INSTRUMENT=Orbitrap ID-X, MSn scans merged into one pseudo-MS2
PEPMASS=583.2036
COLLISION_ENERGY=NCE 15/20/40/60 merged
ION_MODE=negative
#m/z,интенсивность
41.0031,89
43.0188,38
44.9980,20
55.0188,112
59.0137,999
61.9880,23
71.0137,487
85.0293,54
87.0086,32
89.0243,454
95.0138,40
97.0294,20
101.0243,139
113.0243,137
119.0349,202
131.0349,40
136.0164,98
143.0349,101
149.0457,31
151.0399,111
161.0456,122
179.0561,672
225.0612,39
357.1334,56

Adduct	[M+HCOO]-
Formula	C26H34O12
Smiles	COc1cc(C2OCC(C(OC3OC(CO)C(O)C(O)C3O)c3ccc(O)c(OC)c3)C2CO)ccc1O
Name	Tanegoside (Not validated)
